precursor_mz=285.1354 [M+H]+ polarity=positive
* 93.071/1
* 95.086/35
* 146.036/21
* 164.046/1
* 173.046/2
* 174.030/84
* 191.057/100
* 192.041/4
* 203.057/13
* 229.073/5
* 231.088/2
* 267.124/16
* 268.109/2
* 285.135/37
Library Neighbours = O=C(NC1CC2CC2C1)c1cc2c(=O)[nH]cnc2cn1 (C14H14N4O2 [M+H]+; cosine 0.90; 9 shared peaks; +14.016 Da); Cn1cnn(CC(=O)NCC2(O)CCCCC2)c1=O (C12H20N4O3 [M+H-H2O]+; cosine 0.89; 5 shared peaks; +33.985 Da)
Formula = C15H16N4O2
Fragments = 267.124 C15H15N4O+, 191.057 C8H7N4O2+, 174.030 C8H4N3O2+, 146.036 C7H4N3O+, 95.086 C7H11+
Smiles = O=C(NCC1(C2CC2)CC1)c1cc2c(=O)[nH]cnc2cn1
Instrument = Bruker timsTOF Pro 2
Collision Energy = 20 eV
